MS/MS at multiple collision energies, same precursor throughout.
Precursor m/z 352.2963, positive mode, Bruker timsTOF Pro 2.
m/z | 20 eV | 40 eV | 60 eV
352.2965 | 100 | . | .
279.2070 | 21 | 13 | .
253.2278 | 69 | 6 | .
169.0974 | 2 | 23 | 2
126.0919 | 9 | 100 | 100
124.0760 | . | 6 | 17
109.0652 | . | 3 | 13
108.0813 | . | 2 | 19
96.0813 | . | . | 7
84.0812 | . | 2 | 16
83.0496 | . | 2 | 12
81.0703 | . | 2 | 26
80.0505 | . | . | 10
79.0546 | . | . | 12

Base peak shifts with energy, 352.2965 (C20H38N3O2+) first, then 126.0919 (C7H12NO+) at the top of the ramp.
- How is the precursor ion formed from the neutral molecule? [M+H]+
- Assign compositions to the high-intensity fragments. 279.2070 C16H27N2O2+; 253.2278 C15H29N2O+; 169.0974 C8H13N2O2+; 126.0919 C7H12NO+; 124.0760 C7H10NO+; 109.0652 C7H9O+; 108.0813 C7H10N+; 84.0812 C5H10N+
- Chemical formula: C20H37N3O2
- Any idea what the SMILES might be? CC(C)CNC(=O)N1CCCC(CC(=O)NC2CCCCCCC2)C1
